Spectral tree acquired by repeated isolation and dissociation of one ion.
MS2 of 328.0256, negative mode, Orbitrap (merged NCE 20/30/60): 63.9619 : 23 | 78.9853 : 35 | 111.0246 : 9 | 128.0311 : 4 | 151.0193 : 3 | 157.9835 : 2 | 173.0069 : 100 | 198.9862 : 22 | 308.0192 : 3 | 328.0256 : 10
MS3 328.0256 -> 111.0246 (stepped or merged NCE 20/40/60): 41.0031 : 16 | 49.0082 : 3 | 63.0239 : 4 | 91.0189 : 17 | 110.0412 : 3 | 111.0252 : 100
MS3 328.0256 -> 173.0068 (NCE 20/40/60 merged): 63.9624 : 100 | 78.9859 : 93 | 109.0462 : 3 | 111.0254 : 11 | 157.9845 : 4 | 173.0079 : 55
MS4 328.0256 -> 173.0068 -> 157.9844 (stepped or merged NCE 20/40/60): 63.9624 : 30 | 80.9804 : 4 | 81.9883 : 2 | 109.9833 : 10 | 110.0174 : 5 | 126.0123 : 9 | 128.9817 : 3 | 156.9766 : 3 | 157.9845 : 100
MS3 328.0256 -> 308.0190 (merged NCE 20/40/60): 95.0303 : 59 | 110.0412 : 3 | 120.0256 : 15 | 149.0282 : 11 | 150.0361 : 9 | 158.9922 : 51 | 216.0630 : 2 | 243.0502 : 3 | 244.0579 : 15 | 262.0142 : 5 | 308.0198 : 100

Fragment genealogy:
C14H9F3NO3S- -(FH)-> C14H8F2NO3S-
1. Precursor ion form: [M-H]-
2. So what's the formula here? C14H10F3NO3S
3. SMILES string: O=C(CS(=O)(=O)c1ccc(F)cc1)Nc1ccc(F)cc1F
